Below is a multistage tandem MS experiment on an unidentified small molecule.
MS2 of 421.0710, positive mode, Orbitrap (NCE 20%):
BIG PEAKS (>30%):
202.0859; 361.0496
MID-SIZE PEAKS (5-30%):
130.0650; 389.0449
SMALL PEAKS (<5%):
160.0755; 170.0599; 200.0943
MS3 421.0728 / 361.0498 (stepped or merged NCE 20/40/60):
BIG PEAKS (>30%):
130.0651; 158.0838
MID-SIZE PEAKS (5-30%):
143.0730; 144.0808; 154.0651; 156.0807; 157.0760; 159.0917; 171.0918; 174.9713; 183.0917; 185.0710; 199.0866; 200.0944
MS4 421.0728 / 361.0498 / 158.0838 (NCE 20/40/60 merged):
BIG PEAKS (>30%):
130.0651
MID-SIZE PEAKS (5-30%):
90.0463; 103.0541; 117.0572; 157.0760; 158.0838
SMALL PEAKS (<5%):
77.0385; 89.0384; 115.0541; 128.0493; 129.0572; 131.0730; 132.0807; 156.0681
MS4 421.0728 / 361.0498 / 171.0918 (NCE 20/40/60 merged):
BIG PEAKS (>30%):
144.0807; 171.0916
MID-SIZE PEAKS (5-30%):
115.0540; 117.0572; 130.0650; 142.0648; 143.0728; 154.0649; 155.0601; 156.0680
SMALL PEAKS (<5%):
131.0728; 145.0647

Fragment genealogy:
C20H19Cl2N2O4+, minus C2H4O2 gives C18H15Cl2N2O2+, minus C8H5Cl2O2 gives C10H10N2+
C20H19Cl2N2O4+, minus C2H4O2 gives C18H15Cl2N2O2+, minus C7H4Cl2O2 gives C11H11N2+
{"adduct": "[M+H]+", "formula": "C20H18Cl2N2O4", "smiles": "c1cc(OCC(=O)NC(Cc2c[nH]c3ccccc23)C(=O)OC)c(Cl)cc1Cl"}
